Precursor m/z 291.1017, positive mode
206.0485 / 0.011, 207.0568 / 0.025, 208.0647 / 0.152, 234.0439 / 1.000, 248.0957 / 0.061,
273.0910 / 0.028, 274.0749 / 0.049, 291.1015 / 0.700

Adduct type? [M+H]+
What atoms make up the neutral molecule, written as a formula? C14H15ClN4O
Tentative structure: C=CCNC(=O)Nc1nn(-c2ccc(Cl)cc2)cc1C
Identity: 1-[1-(4-chlorophenyl)-4-methyl-1H-pyrazol-3-yl]-3-(prop-2-en-1-yl)urea
MS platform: Bruker timsTOF Pro 2
Collision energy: 20 eV
